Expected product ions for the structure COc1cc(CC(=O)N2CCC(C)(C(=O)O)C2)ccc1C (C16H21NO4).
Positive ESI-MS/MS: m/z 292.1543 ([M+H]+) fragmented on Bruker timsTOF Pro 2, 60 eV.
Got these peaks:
Big peaks: 135.0812 [C9H11O+],77.0389 [C6H5+],120.0577 [C8H8O+],91.0548 [C7H7+],84.0811 [C5H10N+],103.0549 [C8H7+],105.0704 [C8H9+],92.0621 [C7H8+],79.0547 [C6H7+]. Mid-size peaks: 82.0652 [C5H8N+],102.0471 [C8H6+],68.0499 [C4H6N+].
